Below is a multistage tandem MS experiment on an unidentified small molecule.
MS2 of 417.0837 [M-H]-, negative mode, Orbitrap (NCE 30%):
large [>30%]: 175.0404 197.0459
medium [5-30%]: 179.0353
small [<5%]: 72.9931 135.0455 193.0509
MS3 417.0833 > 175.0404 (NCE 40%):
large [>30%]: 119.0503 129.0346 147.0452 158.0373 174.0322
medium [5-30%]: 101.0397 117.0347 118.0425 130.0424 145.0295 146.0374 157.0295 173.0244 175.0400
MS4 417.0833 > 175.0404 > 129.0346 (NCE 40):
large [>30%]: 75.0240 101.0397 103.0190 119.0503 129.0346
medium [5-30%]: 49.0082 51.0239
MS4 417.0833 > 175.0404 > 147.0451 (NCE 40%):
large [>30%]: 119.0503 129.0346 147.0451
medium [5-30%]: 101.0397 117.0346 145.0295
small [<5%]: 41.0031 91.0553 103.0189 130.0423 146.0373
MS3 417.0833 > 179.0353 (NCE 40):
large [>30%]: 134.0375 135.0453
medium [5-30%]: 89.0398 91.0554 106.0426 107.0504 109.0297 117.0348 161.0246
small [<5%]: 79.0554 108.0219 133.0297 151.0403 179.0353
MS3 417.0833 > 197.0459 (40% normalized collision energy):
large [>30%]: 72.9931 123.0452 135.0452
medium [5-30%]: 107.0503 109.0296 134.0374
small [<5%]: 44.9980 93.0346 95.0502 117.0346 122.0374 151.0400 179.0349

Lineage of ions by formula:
C20H17O10- -(C10H10O7)-> C10H7O3- -(CH2O2)-> C9H5O-
C20H17O10- -(C10H10O7)-> C10H7O3- -(CO)-> C9H7O2-
C20H17O10- -(C11H10O6)-> C9H7O4-
C20H17O10- -(C11H8O5)-> C9H9O5-
Empirical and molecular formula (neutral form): C20H18O10. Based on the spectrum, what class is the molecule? Phenylpropanoids and polyketides / Cinnamic acids and derivatives. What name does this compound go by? Salvianolic acid D. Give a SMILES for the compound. O=C(O)Cc1c(C=CC(=O)OC(Cc2ccc(O)c(O)c2)C(=O)O)ccc(O)c1O. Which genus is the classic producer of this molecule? Salvia.
